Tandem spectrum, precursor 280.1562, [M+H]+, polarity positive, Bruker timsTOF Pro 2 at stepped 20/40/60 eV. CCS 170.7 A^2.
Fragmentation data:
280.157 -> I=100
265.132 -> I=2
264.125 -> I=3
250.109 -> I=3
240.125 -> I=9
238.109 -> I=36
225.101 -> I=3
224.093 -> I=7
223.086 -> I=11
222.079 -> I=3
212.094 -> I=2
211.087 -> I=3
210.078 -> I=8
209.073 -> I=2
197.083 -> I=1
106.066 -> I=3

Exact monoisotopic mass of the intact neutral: 279.1484
Parent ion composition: C16H18N5+
What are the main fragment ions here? 240.125 C13H14N5+, 238.109 C13H12N5+, 224.093 C12H10N5+, 223.086 C12H9N5+, 210.078 C11H8N5+
What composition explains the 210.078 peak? C11H8N5+
Anyone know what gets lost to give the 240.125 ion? C3H4
Which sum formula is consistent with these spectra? C16H17N5
Anyone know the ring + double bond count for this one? 11
Detected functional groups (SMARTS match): aniline nitrogen; benzene ring; imidazole; pyrimidine
Suggested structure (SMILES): CCc1cccc(Nc2ncnc3c2ncn3C2CC2)c1
Chemical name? 9-cyclopropyl-N-(3-ethylphenyl)-9H-purin-6-amine
